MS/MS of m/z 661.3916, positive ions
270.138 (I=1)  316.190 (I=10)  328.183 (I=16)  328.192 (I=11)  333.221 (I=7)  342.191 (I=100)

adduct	[2M+Na]+
formula	C16H25N5O2
precursor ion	C32H50N10NaO4+
instrument	Bruker timsTOF Pro 2
collision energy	40 eV
ccs	247.9
